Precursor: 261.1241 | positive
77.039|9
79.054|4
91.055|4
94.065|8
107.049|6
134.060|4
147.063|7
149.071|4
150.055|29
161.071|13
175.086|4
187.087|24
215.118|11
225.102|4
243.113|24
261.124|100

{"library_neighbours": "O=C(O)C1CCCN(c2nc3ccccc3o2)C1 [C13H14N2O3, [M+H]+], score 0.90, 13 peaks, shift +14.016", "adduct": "[M+H]+", "candidate_formulas": "C7H16N8OS (+0.2 ppm), C14H16N2O3 (+2.8 ppm), C9H16F4N2O2 (+7.8 ppm); 18 CHNOPSFCl formulas within 10 ppm", "formula": "C14H16N2O3", "rdbe": "8", "smiles": "N1(c2nc3cc(C)ccc3o2)CCCC(C(=O)O)C1", "instrument": "Bruker timsTOF Pro 2", "collision_energy": "stepped 20/40/60 eV", "ccs": "156.2"}
